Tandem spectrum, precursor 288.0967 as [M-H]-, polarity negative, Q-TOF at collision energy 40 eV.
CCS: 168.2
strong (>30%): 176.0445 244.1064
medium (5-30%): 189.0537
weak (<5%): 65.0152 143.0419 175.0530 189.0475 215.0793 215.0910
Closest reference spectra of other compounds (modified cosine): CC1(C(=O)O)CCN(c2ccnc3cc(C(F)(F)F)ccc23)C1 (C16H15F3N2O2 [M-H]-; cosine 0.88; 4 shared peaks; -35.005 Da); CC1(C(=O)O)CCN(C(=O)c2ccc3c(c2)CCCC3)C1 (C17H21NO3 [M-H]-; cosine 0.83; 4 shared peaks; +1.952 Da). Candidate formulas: C12H14F3N3O2 (+0.6 ppm), C9H16ClN7O2 (-4.9 ppm), C9H15N5O6 (+6.0 ppm), C10H13F6N3 (+9.0 ppm); 29 CHNOPSFCl formulas within 10 ppm. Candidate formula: C12H14F3N3O2. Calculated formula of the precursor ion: C12H13F3N3O2-. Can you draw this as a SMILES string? FC(F)(F)c1cc(N2CCCC(C(=O)O)C2)nc(C)n1.
